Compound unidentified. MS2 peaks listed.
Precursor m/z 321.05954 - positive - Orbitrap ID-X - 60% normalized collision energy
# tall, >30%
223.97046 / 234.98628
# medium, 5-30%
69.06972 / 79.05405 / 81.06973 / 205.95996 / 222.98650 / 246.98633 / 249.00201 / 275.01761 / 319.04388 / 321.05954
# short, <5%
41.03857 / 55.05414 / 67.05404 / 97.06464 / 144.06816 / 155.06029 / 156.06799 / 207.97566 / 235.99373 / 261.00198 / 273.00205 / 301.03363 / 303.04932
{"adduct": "[M+H]+", "formula": "C15H17BrN2O", "smiles": "OCC1CCN(c2ccc3ccc(Br)cc3n2)CC1"}
